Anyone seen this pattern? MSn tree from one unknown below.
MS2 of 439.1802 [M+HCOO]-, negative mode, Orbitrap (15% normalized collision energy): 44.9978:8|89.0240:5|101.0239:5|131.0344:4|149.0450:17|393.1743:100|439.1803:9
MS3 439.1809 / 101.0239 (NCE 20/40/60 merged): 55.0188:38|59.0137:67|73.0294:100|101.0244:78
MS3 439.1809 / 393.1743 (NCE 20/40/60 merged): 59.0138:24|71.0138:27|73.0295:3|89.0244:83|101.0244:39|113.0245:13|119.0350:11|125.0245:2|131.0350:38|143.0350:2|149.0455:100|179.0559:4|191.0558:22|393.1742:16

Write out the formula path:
C18H31O12-, minus C14H26O9 gives C4H5O3-
C18H31O12-, minus CH2O2 gives C17H29O10-
Q: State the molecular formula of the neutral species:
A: C17H30O10
Q: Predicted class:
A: Fatty Acyls / Fatty acyl glycosides
Q: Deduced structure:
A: CCC=CCCOC1OC(COC2OCC(O)C(O)C2O)C(O)C(O)C1O
Q: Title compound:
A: (Z)-3-Hexenylvicianoside
